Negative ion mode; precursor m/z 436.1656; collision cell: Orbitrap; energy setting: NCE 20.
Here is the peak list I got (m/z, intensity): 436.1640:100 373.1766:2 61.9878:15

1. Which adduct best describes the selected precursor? [M-H]-
2. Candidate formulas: C22H24ClN7O (-0.5 ppm), C19H27N5O5S (-0.9 ppm), C16H28FN5O6S (-3.6 ppm), C17H32ClF3NO4P (+4.4 ppm), C16H29Cl2N7O3 (+4.5 ppm); 89 CHNOPSFCl formulas within 5 ppm
3. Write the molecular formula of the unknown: C22H24ClN7O
4. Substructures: amide, secondary amine, aniline nitrogen, benzene ring, piperazine, pyrimidine, aryl chloride
5. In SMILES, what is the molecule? CNC(=O)c1ccccc1Nc1nc(Nc2ccc(N3CCNCC3)cc2)ncc1Cl
